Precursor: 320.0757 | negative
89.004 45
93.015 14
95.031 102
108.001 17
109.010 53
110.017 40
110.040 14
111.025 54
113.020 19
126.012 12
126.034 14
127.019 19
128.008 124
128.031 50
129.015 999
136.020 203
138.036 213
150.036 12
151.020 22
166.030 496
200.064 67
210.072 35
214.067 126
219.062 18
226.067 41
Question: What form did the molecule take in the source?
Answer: [M-H]-
Question: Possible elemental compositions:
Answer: C9H16N5O6P (-2.6 ppm), C9H13F2N7O2S (+3.2 ppm), C16H13F2NO4 (+5.3 ppm), C15H15NO7 (-5.8 ppm), C8H21ClN3O6P (-8.3 ppm); 67 CHNOPSFCl formulas within 10 ppm
Question: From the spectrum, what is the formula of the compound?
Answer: C16H13F2NO4
Question: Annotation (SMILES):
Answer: Fc1ccc(OCC(=O)NCc2cccc(C(=O)O)c2)c(F)c1
Question: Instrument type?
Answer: Bruker timsTOF Pro 2
Question: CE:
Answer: 40 eV
Question: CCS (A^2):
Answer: 170.6
